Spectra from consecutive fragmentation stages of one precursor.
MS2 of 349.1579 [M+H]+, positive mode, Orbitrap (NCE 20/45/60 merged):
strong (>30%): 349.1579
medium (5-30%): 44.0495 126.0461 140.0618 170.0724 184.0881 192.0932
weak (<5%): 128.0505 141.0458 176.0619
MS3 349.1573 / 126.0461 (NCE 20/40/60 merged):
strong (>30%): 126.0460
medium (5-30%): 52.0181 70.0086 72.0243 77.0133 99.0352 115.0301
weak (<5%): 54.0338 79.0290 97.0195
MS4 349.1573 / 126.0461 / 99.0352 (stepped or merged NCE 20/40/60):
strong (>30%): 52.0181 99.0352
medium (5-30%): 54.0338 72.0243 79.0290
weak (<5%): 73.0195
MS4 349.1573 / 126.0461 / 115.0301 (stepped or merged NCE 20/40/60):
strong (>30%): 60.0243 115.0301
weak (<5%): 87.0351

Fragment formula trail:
C16H19F2N6O+, minus C11H14FN3O gives C5H5FN3+, minus CHN gives C4H4FN2+
{"formula": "C16H18F2N6O", "smiles": "C1C2CN(c3nc(CC)c(F)c(=O)[nH]3)CC2CN1c1ncc(F)cn1"}
